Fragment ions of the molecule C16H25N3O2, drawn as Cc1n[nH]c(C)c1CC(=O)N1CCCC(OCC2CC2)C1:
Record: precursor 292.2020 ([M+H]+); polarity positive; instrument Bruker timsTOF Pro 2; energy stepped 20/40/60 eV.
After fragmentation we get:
68.0498 4% / 84.0810 37% / 102.0918 13% / 109.0765 71% / 137.0717 6% / 156.1389 2% / 163.1237 19% / 191.1187 5% / 220.1454 5% / 238.1559 47% / 250.1554 3% / 292.2029 100%
